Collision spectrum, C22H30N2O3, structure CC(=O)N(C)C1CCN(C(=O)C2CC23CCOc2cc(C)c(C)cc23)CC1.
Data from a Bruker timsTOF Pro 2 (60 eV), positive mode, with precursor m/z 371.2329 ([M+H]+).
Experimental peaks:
172.0886 1000
200.0840 809
185.0603 700
84.0810 598
173.0960 542
187.1123 526
159.0809 477
129.0706 434
144.0935 402
159.1173 284
157.0658 261
145.1011 258
158.0724 237
131.0856 237
105.0701 234
130.0773 219
